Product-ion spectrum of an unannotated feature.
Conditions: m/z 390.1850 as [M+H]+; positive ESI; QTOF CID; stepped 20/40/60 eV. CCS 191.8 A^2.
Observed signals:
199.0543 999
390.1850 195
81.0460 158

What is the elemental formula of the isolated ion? C20H28N3O3S+
What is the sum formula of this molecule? C20H27N3O3S
Which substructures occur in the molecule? sulfone; secondary amine; benzene ring; pyrazole
Q: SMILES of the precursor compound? O=S1(=O)CCC(n2cc(CNCC3(c4ccccc4)CCOCC3)cn2)C1
